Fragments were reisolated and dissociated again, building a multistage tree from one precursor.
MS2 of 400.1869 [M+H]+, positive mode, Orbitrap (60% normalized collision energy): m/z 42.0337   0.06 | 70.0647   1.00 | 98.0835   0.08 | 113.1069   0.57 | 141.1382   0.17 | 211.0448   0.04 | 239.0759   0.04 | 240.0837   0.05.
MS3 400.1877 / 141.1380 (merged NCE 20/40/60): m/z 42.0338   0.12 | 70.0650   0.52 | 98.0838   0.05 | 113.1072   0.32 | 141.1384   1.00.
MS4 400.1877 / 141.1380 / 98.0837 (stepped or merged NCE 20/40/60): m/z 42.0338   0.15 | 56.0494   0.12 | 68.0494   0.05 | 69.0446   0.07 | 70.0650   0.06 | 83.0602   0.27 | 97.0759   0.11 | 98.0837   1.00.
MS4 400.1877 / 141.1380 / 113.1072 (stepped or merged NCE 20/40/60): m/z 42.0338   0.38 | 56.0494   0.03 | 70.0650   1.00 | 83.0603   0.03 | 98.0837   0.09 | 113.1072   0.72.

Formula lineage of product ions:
C22H30N3S2+, minus C14H13NS2 gives C8H17N2+, minus C3H7 gives C5H10N2+
C22H30N3S2+, minus C14H13NS2 gives C8H17N2+, minus C2H4 gives C6H13N2+
Formula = C22H29N3S2
Class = Organoheterocyclic compounds > Benzothiazines > Phenothiazines
Name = thiethylperazine
Smiles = CCSc1ccc2c(c1)N(CCCN1CCN(C)CC1)c1ccccc1S2
